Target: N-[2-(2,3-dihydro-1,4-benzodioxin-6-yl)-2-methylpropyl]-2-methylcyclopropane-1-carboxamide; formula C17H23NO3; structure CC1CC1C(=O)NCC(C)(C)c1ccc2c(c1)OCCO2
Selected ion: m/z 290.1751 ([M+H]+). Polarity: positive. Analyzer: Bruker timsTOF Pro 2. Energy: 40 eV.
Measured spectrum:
**dominant, > 30 %** 149.061 [C9H9O2+]
**intermediate, 5–30 %** 83.050 [C5H7O+], 136.053 [C8H8O2+], 163.076 [C10H11O2+], 191.107 [C12H15O2+]
**minor, ≤ 5 %** 72.081 [C4H10N+], 100.077 [C5H10NO+], 121.066 [C8H9O+], 123.045 [C7H7O2+], 137.059 [C8H9O2+]
CCS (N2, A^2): 167.3
